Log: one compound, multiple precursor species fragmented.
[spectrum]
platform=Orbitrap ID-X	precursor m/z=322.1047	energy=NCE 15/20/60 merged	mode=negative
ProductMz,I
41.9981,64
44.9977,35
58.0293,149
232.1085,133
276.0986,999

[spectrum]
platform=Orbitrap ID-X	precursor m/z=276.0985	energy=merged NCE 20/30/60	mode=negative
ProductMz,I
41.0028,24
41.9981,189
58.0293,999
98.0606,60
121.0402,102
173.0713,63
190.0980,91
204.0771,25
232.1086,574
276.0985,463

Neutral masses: 277.1065 from 322.1047 as [M+HCOO]-; 277.1058 from 276.0985 as [M-H]-.
FORMULA: C13H15N3O4
FRAGMENTS: from the [M+HCOO]- precursor, 276.0986 C13H14N3O4-; 232.1085 C12H14N3O2-; 58.0293 C2H4NO-; 44.9977 CHO2-; 41.9981 CNO-
SMILES: CC(=O)NC1CCN(C(=O)c2ccc(C(=O)O)nc2)C1
